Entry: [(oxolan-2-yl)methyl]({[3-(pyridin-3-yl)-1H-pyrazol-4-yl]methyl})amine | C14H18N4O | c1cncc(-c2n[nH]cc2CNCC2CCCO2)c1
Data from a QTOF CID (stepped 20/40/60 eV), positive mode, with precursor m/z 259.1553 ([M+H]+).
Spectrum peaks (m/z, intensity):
77.039 9
78.035 3
85.065 8
102.092 36
103.055 11
104.051 5
114.035 3
118.054 22
128.050 3
130.066 27
131.062 25
141.046 7
142.053 3
157.065 4
158.072 100
259.156 6
Ion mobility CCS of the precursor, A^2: 157.1
